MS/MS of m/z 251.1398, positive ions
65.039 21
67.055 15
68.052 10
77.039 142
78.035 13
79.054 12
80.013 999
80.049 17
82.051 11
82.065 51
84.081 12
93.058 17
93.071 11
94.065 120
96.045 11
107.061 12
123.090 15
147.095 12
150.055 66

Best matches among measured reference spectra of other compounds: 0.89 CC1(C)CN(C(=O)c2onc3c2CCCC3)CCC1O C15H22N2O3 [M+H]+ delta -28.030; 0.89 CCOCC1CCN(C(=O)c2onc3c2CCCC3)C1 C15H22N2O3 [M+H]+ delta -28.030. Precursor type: [M+H]+. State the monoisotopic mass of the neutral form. 250.1317. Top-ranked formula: C13H18N2O3. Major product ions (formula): 150.055 C8H8NO2+; 94.065 C6H8N+; 82.065 C5H8N+; 80.013 C4H2NO+. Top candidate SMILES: CC1(O)CCN(C(=O)c2onc3c2CCCC3)C1. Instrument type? Bruker timsTOF Pro 2. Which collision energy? 60 eV. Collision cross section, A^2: 157.6.
